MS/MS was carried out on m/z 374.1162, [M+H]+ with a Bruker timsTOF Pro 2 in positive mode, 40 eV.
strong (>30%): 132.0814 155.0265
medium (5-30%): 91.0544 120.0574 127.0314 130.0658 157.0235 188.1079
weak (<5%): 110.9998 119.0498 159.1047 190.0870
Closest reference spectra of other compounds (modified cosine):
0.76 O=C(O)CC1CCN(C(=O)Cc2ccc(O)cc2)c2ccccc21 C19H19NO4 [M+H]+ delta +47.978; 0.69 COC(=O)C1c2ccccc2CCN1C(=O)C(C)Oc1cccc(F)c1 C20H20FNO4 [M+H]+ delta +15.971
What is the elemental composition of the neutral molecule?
C20H20ClNO4
Assign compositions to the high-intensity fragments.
155.0265 C8H8ClO+; 132.0814 C9H10N+; 91.0544 C7H7+
Top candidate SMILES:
COC(=O)C1c2ccccc2CCN1C(=O)C(C)Oc1ccccc1Cl
